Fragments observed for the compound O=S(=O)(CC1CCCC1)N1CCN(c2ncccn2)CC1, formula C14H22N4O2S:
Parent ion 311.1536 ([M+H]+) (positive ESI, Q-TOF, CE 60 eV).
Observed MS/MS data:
M, 5–30 % at m/z 68.0503, 79.0296, 80.0375, 80.0502, 81.0453, 95.0610, 108.0560, 120.0561.
S, > 30 % at m/z 96.0561, 122.0717.
Collision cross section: 169.6
